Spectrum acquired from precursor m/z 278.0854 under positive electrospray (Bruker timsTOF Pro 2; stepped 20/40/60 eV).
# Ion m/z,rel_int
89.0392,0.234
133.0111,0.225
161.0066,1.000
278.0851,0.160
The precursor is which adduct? [M+H]+
Neutral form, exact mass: 277.0773
What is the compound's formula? C14H15NO3S
What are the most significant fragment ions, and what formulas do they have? 161.0066 C9H5OS+, 133.0111 C8H5S+
Which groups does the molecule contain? amide, alcohol, methoxy, benzene ring, pyrrolidine, thiophene
Suggested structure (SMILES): COC1CN(C(=O)c2csc3ccccc23)CC1O
